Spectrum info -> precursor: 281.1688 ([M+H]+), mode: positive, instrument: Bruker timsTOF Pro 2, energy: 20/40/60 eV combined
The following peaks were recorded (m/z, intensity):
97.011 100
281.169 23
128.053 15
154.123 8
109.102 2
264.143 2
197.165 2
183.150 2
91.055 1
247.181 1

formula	C15H24N2OS
smiles	C1CCCCC(N)C(C(=O)N(C)Cc2cccs2)C1
